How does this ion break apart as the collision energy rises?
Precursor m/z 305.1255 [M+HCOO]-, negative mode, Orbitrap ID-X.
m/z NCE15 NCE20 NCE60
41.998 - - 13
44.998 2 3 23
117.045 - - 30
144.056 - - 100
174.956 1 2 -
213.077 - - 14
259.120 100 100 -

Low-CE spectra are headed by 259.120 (C13H15N4O2-); high-CE spectra are headed by 144.056 (C8H6N3-).
Which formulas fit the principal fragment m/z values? 259.120 C13H15N4O2-, 213.077 C11H9N4O-, 144.056 C8H6N3-, 41.998 CNO-. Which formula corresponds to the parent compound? C13H16N4O2. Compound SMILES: CCC(CO)NC(=O)c1ccc2c(N)ncnc2c1.
